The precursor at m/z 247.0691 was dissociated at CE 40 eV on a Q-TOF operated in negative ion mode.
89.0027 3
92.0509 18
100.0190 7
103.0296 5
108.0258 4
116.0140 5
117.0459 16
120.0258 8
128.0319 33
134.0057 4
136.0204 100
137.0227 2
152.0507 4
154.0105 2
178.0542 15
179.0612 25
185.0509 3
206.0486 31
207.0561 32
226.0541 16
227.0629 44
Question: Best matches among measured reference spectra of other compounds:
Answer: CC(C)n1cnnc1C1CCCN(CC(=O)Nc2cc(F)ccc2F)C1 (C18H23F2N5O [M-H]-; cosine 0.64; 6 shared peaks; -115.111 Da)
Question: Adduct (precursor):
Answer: [M-H]-
Question: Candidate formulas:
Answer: C8H16N4OS2 (-0.7 ppm), C13H10F2N2O (+1.0 ppm), C9H17N2O2PS (+6.2 ppm), C6H7F3N8 (+7.3 ppm), C13H13FN2S (-7.9 ppm); 19 CHNOPSFCl formulas within 10 ppm
Question: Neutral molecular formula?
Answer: C13H10F2N2O
Question: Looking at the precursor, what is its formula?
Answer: C13H9F2N2O-
Question: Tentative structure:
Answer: Cc1ncccc1C(=O)Nc1cccc(F)c1F
